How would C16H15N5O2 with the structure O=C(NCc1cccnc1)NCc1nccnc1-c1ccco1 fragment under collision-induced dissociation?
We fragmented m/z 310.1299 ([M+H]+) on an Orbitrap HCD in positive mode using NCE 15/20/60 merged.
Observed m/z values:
[104.049,21] / [109.076,30] = C6H9N2+ / [131.060,100] = C8H7N2+ / [135.055,11] = C7H7N2O+ / [159.055,60] = C9H7N2O+ / [176.082,90] = C9H10N3O+ / [202.061,33] = C10H8N3O2+ / [310.130,14] = C16H16N5O2+
